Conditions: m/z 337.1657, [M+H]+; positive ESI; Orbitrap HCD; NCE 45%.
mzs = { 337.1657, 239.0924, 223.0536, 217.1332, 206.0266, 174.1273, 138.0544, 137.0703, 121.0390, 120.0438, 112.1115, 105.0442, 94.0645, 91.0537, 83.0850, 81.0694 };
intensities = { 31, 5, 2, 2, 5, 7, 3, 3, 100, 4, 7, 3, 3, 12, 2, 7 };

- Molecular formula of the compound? C19H20N4O2
- Compound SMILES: n1ccc(-c2noc(-c3ccccc3NC(=O)CCC(C)C)n2)cc1
